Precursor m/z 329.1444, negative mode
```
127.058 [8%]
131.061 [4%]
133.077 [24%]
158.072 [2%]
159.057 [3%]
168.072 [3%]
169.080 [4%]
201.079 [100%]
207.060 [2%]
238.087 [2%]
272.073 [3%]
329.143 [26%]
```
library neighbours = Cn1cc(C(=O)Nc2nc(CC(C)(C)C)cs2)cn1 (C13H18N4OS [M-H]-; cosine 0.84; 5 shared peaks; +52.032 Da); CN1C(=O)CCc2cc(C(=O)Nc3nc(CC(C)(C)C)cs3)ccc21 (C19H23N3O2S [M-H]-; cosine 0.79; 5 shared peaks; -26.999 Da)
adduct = [M-H]-
candidate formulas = C17H22N4OS (+0.7 ppm), C12H17F3N8 (-3.5 ppm), C14H20F2N4O3 (+4.0 ppm), C10H27N4O4PS (+7.9 ppm); 45 CHNOPSFCl formulas within 10 ppm
formula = C17H22N4OS
smiles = Cc1ncc(C(=O)Nc2nc(CC(C)(C)C)cs2)c(C2CC2)n1
instrument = Bruker timsTOF Pro 2
collision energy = 40 eV
ccs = 188.8
